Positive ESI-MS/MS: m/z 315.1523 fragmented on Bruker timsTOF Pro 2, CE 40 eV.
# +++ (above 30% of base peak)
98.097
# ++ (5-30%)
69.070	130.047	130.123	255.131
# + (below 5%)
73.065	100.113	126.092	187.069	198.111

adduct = [M+H]+
neutral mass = 314.1442
formula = C15H20F2N2O3
smiles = COC(=O)C(NCC(=O)Nc1ccc(F)cc1F)C(C)(C)C
